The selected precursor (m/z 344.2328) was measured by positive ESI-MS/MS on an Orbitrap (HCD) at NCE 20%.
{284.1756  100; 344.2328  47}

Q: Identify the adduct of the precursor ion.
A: [M+H-H2O]+
Q: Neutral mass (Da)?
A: 361.2365
Q: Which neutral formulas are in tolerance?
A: C10H29F2N9O3 (-0.1 ppm), C20H31N3O3 (-1.3 ppm), C14H32N7O2P (+1.6 ppm); 10 CHNOPSFCl formulas within 5 ppm
Q: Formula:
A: C20H31N3O3
Q: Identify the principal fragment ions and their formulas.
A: 284.1756 C17H22N3O+
